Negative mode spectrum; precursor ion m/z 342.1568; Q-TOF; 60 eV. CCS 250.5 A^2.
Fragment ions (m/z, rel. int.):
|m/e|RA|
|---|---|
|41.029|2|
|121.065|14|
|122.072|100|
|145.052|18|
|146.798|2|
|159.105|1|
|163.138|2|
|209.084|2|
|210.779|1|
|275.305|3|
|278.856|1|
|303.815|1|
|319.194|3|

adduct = [M+HCOO]-
precursor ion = C17H20N5O3-
formula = C16H19N5O
smiles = NC(=O)C(c1ccccc1)N1CCn2c(nnc2C2CC2)C1
